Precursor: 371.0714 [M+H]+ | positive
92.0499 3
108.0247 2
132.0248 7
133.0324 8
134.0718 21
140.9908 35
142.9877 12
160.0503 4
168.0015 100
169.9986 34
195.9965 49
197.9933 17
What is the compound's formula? C18H12ClFN4O2. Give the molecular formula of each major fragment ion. 195.9965 C9H4ClFNO+; 168.0015 C8H4ClFN+; 160.0503 C8H6N3O+; 134.0718 C7H8N3+. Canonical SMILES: Cc1onc(-c2c(F)cccc2Cl)c1C(=O)Nc1nc2ccccc2[nH]1. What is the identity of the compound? N-(1H-1,3-benzodiazol-2-yl)-3-(2-chloro-6-fluorophenyl)-5-methyl-1,2-oxazole-4-carboxamide. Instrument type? Bruker timsTOF Pro 2. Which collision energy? 60 eV. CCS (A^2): 182.2.
